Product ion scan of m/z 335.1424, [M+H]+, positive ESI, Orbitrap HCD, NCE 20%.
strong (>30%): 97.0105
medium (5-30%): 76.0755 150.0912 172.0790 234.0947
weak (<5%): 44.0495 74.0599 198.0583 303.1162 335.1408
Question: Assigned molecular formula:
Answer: C17H22N2O3S
Question: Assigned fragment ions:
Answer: 172.0790 C8H14NOS+; 97.0105 C5H5S+; 76.0755 C3H10NO+
Question: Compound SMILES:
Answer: CCOc1ccccc1NC(=O)N(CCOC)Cc1ccsc1
